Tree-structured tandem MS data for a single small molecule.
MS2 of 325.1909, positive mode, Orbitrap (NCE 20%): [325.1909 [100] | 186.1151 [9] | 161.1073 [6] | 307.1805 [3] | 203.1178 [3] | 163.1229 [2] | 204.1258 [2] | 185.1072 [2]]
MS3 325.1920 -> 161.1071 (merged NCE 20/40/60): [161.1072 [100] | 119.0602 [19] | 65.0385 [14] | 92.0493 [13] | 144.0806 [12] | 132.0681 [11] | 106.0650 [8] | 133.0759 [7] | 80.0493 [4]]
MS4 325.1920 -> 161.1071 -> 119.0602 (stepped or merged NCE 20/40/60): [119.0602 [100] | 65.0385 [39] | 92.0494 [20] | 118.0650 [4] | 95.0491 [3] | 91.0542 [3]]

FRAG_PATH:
C20H25N2O2+ -(C10H12O2)-> C10H13N2+ -(C3H6)-> C7H7N2+
Ion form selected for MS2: [M+H]+
Based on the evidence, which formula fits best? C20H24N2O2
Translate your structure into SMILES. Cc1cccc(OCC(=O)Nc2ccccc2N2CCCC2)c1C
